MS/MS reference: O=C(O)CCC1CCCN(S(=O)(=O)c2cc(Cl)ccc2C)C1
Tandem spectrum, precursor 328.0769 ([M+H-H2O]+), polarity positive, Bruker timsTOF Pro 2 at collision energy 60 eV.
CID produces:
Product m/z = 125.0158,89.0386,98.9996,90.0465
height = 100,60,32,18
ion = C7H6Cl+,C7H5+,-,C7H6+
